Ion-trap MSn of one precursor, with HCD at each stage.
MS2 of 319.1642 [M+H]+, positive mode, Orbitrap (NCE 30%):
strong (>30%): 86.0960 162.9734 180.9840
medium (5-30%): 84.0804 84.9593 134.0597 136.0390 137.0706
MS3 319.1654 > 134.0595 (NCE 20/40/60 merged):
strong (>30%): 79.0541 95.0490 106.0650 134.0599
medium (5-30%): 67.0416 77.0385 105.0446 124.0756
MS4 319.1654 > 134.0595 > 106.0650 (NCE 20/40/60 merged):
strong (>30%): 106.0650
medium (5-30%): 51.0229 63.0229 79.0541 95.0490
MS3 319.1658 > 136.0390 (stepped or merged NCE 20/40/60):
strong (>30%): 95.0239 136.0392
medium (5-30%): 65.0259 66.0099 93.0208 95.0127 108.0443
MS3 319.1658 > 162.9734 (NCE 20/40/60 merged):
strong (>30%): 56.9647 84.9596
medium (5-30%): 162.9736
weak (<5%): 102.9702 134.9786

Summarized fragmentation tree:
C17H23N2O4+ -(C9H15NO3)-> C8H8NO+ -(CO)-> C7H8N+
C17H23N2O4+ -(C10H17NO2)-> C7H6NO2+
1. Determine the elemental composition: C17H22N2O4
2. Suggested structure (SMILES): C1C(C(=O)Nc2ccc(C)c(C(=O)O)c2)CC(=O)N1CC(C)C
